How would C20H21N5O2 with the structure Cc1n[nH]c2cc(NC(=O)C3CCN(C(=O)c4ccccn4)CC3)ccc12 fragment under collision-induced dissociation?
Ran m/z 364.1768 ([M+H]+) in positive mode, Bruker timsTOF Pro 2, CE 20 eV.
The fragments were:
Product m/z & I(rel) \\
135.0558 & 3 \\
148.0877 & 38 \\
189.1028 & 31 \\
217.0976 & 87 \\
364.1771 & 100 \\
